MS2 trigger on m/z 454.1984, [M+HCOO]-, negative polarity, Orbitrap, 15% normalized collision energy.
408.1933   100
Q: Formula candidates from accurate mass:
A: C23H27N3O4 (+0.1 ppm), C17H32ClF4NO3 (-1.2 ppm), C24H28FN3S (+3.4 ppm), C13H28FN9O3S (-4.4 ppm), C21H32FN3S2 (-4.8 ppm); 46 CHNOPSFCl formulas within 5 ppm
Q: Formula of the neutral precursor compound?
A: C23H27N3O4
Q: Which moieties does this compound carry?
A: ester, benzene ring, pyrimidine
Q: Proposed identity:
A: ethyl 4-{[2-(3,4-diethoxyphenyl)ethyl]amino}quinazoline-2-carboxylate
Q: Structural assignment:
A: CCOC(=O)c1nc(NCCc2ccc(OCC)c(OCC)c2)c2ccccc2n1
